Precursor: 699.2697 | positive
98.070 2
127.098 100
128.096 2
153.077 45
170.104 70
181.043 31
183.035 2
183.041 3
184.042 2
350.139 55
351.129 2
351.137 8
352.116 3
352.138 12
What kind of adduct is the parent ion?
[2M+H]+
Based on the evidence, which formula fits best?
C16H20ClN5O2
Major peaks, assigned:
170.104 C6H12N5O+, 153.077 C6H9N4O+, 127.098 C5H11N4+
Best-matching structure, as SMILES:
CCn1cnnc1CNC(=O)NC1CCCOc2cc(Cl)ccc21
Instrument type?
Bruker timsTOF Pro 2
CE:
40 eV
CCS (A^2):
246.2
